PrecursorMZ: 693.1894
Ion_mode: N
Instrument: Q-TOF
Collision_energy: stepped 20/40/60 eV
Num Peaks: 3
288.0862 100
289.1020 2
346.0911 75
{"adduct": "[2M-H]-", "formula": "C15H16F3NO5", "precursor_ion": "C30H31F6N2O10-", "fragments": "346.0911 C15H15F3NO5-"}
